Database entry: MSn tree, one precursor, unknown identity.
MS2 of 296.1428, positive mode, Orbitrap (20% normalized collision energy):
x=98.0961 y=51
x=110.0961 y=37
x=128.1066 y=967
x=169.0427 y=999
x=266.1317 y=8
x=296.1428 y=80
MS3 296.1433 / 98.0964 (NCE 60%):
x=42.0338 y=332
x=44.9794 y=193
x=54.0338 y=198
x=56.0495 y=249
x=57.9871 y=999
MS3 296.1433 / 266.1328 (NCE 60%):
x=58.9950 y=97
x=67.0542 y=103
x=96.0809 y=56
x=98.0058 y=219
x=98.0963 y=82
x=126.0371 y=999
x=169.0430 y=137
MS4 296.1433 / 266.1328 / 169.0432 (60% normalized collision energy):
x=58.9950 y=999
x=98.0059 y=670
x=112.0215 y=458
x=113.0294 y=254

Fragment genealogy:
C14H22N3O2S+, minus C8H10N2O2S gives C6H12N+
C14H22N3O2S+, minus CH2O gives C13H20N3OS+, minus C6H11N gives C7H9N2OS+
ADDUCT: [M+H]+
FORMULA: C14H21N3O2S
SMILES: C(NC(=O)N1CCC2(CCO2)CC1)C(C)c1nccs1
NAME: N-[2-(1,3-thiazol-2-yl)propyl]-1-oxa-7-azaspiro[3.5]nonane-7-carboxamide
